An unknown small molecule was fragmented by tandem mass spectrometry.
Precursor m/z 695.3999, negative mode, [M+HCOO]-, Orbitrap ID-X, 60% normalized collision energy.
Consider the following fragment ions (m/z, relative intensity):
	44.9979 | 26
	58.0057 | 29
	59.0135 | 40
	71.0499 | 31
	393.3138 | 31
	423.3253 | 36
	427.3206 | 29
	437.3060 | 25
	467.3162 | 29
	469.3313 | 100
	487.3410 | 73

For [M+HCOO]- the neutral molecule weighs 695.3999 - 44.9982 = 650.4017.
We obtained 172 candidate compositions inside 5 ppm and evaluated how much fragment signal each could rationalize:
C33H50N10O4 +0.1 ppm, 100%
C37H59FO6S +0.1 ppm, 100%
C41H54N4OS -0.2 ppm, 100%
C35H53F3N4O4 -0.3 ppm, 100%
C36H58O10 -2.0 ppm, 100%
Tie-break: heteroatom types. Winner C36H58O10 (-2.0 ppm, RDBE 8); runner-up C33H50N10O4 needs more element kinds.
Subformula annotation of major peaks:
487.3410 C30H47O5-, loss of C7H12O7
469.3313 C30H45O4-, loss of C7H14O8
467.3162 C30H43O4-, loss of C7H16O8
427.3206 C28H43O3-, loss of C9H16O9
423.3253 C29H43O2-, loss of C8H16O10
393.3138 C28H41O-, loss of C9H18O11
71.0499 C4H7O-, loss of C33H52O11
59.0135 C2H3O2-, loss of C35H56O10; acetate or sugar cross-ring ion
58.0057 C2H2O2-, loss of C35H57O10
ID: CC1CCC2(C(=O)OC3OC(CO)C(O)C(O)C3O)CCC3(C)C(=CCC4C5(C)CC(O)C(O)C(C)(C)C5CCC43C)C2C1(C)O  FORMULA: C36H58O10
From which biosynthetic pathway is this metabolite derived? Terpenoids; Triterpenoids
Family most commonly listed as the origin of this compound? Rosaceae
